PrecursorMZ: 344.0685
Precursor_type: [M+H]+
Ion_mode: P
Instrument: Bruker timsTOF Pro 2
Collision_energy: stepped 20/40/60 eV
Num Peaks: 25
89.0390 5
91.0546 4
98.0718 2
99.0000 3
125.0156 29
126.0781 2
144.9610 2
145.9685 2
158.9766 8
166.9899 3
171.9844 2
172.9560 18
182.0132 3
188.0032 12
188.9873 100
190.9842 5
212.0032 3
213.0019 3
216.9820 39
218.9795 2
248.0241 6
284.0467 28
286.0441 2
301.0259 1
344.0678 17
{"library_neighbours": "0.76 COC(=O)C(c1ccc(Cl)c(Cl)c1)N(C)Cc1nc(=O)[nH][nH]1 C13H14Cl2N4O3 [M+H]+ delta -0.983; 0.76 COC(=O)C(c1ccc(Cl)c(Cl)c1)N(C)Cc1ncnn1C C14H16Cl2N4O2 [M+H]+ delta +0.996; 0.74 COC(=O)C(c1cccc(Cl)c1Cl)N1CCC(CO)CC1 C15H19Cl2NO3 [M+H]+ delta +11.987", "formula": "C13H15Cl2N5O2", "diagnostic_ions": "125.0156 = chlorobenzyl; 91.0546 = benzyl/tropylium", "smiles": "COC(=O)C(c1ccc(Cl)c(Cl)c1)N(C)Cc1nnn(C)n1", "name": "methyl 2-(3,4-dichlorophenyl)-2-{methyl[(2-methyl-2H-1,2,3,4-tetrazol-5-yl)methyl]amino}acetate"}
